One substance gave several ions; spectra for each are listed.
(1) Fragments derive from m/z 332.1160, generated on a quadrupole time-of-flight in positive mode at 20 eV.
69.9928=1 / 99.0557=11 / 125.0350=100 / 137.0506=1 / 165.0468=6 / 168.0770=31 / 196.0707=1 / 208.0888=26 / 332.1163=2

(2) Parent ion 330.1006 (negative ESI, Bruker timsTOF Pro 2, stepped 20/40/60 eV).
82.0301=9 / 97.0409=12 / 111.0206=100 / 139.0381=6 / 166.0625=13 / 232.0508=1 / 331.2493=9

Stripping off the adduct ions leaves 331.1087 from 332.1160 as [M+H]+; 331.1079 from 330.1006 as [M-H]-.
formula: C15H14FN5O3
fragments: from the [M-H]- precursor, 166.0625 C7H8N3O2-, 97.0409 C4H5N2O-, 82.0301 C4H4NO-
smiles: c1cc(-c2noc(C(C)NC(=O)Nc3cc(C)on3)n2)ccc1F
